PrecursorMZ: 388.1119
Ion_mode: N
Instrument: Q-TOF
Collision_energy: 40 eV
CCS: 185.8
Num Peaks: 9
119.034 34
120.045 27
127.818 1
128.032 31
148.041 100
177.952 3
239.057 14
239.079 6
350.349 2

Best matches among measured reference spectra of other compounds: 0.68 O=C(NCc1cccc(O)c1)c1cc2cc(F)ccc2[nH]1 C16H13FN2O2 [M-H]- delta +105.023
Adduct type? [M-H]-
Possible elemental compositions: C19H17F2N3O4 (+1.2 ppm), C16H30Cl2FNS2 (+2.8 ppm), C11H21F6N3O3S (-4.1 ppm), C19H21Cl2N5 (+4.6 ppm), C12H26ClFN5O2PS (-6.6 ppm); 130 CHNOPSFCl formulas within 10 ppm
What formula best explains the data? C19H17F2N3O4
Give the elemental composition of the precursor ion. C19H16F2N3O4-
Formula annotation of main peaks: 128.032 C6H4F2N-, 120.045 C7H6NO-
Give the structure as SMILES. O=C(CCN1C(=O)COc2ccccc21)NCC(=O)Nc1ccc(F)c(F)c1
